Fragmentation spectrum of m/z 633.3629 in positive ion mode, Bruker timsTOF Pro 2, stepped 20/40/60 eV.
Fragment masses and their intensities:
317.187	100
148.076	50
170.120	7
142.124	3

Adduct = [2M+H]+
Formula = C18H24N2O3
Groups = amide; secondary amine; benzene ring; pyrrolidine
Smiles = O=C(C1NCCOc2ccccc21)N1CCC2(CCOCC2)C1
